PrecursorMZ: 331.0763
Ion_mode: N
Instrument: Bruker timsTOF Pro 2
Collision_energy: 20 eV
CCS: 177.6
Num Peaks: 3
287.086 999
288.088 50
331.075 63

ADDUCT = [M-H]-
NEUTRAL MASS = 332.0831
CANDIDATE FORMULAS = C9H16N8O2S2 (-0.6 ppm), C16H16N2O4S (+1.5 ppm), C16H19ClF2OS (+6.8 ppm); 84 CHNOPSFCl formulas within 10 ppm
FORMULA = C16H16N2O4S
FRAGMENTS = 287.086 C15H15N2O2S-
NEUTRAL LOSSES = CO2 (carbon dioxide) to 287.086
SMILES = O=C(O)c1ccc(S(=O)(=O)NCC2CC2c2ccccc2)cn1
